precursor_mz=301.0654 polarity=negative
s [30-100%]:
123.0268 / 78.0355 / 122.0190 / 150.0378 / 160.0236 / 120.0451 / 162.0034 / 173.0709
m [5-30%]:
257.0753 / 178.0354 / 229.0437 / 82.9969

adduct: [M-H]-
formula: C15H14N2O3S
precursor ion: C15H13N2O3S-
fragments: 160.0236 C9H6NS-, 150.0378 C8H8NS-, 123.0268 C7H7S-, 122.0190 C7H6S-, 78.0355 C5H4N-
smiles: O=C(O)c1ccc(C(=O)N2CCCC2c2ccsc2)cn1
instrument: Bruker timsTOF Pro 2
collision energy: 40 eV
ccs: 178.7
